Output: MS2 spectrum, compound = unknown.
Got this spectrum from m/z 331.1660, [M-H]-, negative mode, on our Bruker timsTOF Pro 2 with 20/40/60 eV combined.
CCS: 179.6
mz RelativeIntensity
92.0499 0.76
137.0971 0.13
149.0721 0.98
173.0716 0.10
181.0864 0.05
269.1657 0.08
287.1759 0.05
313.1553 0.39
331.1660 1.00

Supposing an [M-H]- ion, M works out to 331.1660 + 1.0073 = 332.1733 Da.
Note: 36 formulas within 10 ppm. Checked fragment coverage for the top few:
C16H26F2N2OS -0.3 ppm, 61%
C18H24N2O4 -1.0 ppm, 70%
C13H25ClN6O2 +1.6 ppm, 63%
C16H21FN6O -8.5 ppm, 51%
C19H22F2N2O +9.8 ppm, 51%
The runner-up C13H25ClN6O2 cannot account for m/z 269.1657, which C18H24N2O4 explains as C17H21N2O-.
Fragments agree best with C18H24N2O4, which has 8 rings plus double bonds and a -1.0 ppm error.
Formulas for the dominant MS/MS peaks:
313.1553 C18H21N2O3-, loss of water (H2O)
269.1657 C17H21N2O-, loss of CH2O3
181.0864 C10H13O3-, loss of C8H10N2O
173.0716 C10H9N2O-, loss of C8H14O3
149.0721 C8H9N2O-, loss of C10H14O3
137.0971 C9H13O-, loss of C9H10N2O3
92.0499 C6H6N-, loss of C12H17NO4
Cleaved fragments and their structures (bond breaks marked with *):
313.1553 *C(=O)CC1(CC(=O)Nc2ccccc2C(=O)NC)CCCCC1
181.0864 *C(=O)CC1(CC(=O)O)CCCCC1
149.0721 *Nc1ccccc1C(=O)NC
92.0499 *Nc1ccccc1*
The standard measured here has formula C18H24N2O4 and structure CNC(=O)c1ccccc1NC(=O)CC1(CC(=O)O)CCCCC1.
